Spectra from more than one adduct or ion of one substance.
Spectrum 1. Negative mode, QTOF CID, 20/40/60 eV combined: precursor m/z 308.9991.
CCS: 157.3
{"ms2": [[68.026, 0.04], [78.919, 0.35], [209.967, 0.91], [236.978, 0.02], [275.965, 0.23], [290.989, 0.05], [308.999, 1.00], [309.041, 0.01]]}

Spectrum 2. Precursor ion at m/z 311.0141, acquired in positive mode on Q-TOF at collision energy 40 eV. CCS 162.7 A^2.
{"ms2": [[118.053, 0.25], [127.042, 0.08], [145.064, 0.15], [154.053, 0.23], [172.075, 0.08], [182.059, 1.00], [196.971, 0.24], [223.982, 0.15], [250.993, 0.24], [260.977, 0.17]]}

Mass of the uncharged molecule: 310.0064 from 308.9991 as [M-H]-, 310.0068 from 311.0141 as [M+H]+.
formula: C11H11BrN4O2
fragments: from the [M-H]- precursor, 290.989 C11H8BrN4O-; 275.965 C10H5BrN4O-; 78.919 Br-; 68.026 C2H2N3-
smiles: COCC(=O)Nc1cc(Br)ccc1-n1cncn1
